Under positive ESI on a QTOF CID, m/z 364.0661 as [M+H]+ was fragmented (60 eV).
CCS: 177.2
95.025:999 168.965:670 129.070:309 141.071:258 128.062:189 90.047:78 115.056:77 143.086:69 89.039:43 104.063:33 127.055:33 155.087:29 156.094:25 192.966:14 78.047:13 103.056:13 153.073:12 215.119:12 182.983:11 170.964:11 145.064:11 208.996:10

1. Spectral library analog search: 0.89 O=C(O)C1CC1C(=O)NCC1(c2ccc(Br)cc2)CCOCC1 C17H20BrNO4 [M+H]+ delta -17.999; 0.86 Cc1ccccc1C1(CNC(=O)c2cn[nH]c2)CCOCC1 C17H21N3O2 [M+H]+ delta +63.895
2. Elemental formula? C16H18BrN3O2
3. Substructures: amide; benzene ring; pyrazole; aryl bromide
4. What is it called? N-{[4-(3-bromophenyl)oxan-4-yl]methyl}-1H-pyrazole-3-carboxamide
5. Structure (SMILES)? O=C(NCC1(c2cccc(Br)c2)CCOCC1)c1cc[nH]n1
